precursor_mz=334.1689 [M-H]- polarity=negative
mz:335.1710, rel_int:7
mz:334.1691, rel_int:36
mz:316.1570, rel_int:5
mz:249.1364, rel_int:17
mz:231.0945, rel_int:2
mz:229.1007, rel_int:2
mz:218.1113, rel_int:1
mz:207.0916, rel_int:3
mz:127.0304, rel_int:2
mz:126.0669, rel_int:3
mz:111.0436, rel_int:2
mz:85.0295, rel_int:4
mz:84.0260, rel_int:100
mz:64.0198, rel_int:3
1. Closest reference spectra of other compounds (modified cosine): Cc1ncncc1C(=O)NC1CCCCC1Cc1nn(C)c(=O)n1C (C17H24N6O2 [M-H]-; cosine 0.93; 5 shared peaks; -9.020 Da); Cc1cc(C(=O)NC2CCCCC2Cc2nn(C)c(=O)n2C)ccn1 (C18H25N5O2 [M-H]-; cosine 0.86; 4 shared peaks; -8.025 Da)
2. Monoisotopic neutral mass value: 335.1758
3. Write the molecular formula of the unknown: C16H22FN5O2
4. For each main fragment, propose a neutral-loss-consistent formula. 316.1570 C16H19FN5O-, 249.1364 C12H17N4O2-, 126.0669 C5H8N3O-, 84.0260 C4H3FN-
5. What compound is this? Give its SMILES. Cn1nc(CC2CCCCC2NC(=O)c2cc(F)c[nH]2)n(C)c1=O
6. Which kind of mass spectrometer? Bruker timsTOF Pro 2
7. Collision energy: 40 eV
8. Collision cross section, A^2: 182.9
